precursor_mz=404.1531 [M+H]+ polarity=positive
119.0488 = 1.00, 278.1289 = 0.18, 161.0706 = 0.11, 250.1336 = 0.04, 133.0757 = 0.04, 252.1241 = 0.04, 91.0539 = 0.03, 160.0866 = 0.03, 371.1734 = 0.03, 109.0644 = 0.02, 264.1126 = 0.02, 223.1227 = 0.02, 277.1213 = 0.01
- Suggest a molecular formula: C22H21N5OS
- Annotate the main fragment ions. 278.1289 C17H16N3O+, 250.1336 C16H16N3+, 119.0488 C8H7O+
- Inferred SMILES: Cc1ccc(C(=O)Nc2ccc3c(c2)nc(CSc2nccc(C)n2)n3C)cc1
- MS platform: Orbitrap ID-X
- CE: NCE 60%
